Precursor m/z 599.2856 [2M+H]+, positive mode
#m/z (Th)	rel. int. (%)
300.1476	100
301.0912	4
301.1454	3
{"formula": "C15H17N5O2", "instrument": "Bruker timsTOF Pro 2", "collision_energy": "40 eV", "ccs": "231.0"}
